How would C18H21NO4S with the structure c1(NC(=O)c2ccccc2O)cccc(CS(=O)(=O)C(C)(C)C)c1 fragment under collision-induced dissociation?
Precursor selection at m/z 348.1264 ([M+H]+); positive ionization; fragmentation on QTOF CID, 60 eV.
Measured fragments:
**big peaks (over 30%)** 106.066 107.073 121.030
**mid-size peaks (5 to 30%)** 90.049 93.059 132.045 196.071 208.074
